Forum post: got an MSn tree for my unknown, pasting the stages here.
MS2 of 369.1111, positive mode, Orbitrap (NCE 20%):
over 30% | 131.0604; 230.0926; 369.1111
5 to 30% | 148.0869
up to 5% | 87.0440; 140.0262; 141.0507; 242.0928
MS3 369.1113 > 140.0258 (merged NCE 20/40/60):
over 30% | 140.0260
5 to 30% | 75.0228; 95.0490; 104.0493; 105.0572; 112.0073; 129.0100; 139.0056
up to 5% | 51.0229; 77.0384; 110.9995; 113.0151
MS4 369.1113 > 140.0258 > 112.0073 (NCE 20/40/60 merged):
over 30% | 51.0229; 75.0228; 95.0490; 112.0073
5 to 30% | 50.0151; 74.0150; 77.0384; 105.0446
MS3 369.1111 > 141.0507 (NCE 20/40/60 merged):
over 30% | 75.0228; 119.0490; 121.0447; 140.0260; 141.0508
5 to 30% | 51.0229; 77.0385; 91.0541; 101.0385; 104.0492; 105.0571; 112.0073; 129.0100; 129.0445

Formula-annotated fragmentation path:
C19H18ClN4O2+ -(C12H11N3O2)-> C7H7ClN+ -(CH2N)-> C6H5Cl+
ADDUCT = [M+H]+
FORMULA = C19H17ClN4O2
NAME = N-[(1H-1,3-benzodiazol-2-yl)methyl]-1-(4-chlorophenyl)-5-oxopyrrolidine-3-carboxamide
SMILES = O=C(NCc1nc2ccccc2[nH]1)C1CC(=O)N(c2ccc(Cl)cc2)C1
